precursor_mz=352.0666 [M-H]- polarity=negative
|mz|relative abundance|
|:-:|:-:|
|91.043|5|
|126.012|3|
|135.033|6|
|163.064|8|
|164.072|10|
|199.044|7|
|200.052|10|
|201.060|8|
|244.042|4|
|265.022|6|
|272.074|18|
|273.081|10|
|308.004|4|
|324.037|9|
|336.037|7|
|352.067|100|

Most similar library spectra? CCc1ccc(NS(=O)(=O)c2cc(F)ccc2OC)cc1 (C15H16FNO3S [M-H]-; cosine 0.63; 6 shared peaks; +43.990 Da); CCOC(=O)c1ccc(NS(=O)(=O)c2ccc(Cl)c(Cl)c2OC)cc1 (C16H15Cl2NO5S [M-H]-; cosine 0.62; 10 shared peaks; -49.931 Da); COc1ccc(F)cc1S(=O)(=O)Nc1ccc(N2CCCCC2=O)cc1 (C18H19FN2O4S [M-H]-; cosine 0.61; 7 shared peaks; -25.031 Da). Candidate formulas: C15H14F2N3O3P (-0.6 ppm), C16H16FNO5S (+1.6 ppm), C10H21ClFNO7S (+7.8 ppm); 111 CHNOPSFCl formulas within 10 ppm. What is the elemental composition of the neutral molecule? C16H16FNO5S. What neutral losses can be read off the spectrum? C2H4 (ethylene) to 324.037. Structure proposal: O=C(OCC)c1ccc(NS(=O)(=O)c2cc(F)ccc2OC)cc1. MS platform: Bruker timsTOF Pro 2. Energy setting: stepped 20/40/60 eV. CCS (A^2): 180.5.
